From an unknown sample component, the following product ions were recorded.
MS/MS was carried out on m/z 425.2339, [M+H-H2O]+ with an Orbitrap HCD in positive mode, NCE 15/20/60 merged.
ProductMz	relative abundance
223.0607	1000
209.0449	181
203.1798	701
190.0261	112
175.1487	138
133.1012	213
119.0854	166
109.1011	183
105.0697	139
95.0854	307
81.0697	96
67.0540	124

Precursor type [M+H-H2O]+; M(neutral) = 425.2339 + 17.0033 = 442.2372 Da.
Tolerance 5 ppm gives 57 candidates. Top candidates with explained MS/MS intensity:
C23H35FO7 +1.1 ppm, 100%
C21H37F3O4S +1.6 ppm, 100%
C19H34N6O4S +2.2 ppm, 100%
C26H34O6 +3.7 ppm, 100%
Fragment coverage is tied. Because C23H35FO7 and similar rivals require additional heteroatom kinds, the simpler C26H34O6 is chosen (+3.7 ppm; RDBE 10).
Subformula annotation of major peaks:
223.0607 C11H11O5+, loss of C15H22
209.0449 C10H9O5+, loss of C16H24
203.1798 C15H23+, loss of C11H10O5
175.1487 C13H19+, loss of C13H14O5
133.1012 C10H13+, loss of C16H20O5
119.0854 C9H11+, loss of C17H22O5
109.1011 C8H13+, loss of C18H20O5
105.0697 C8H9+, loss of C18H24O5
95.0854 C7H11+, loss of C19H22O5
Candidate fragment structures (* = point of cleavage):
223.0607 *Oc1c(OC)cc2ccc(=O)oc2c1OC
203.1798 *CC1C(C)=CCC2C(C)(C)C(*)CCC12C
Classify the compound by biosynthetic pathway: Shikimates and Phenylpropanoids / Coumarins
Structure: COc1cc2ccc(=O)oc2c(OC)c1OCC1C(C)=CCC2C(C)(C)C(O)CCC12C (C26H34O6).
